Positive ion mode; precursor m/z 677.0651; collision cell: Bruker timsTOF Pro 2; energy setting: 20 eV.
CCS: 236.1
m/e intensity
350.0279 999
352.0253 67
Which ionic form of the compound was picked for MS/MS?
[2M+Na]+
What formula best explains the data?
C14H11F2NO4S
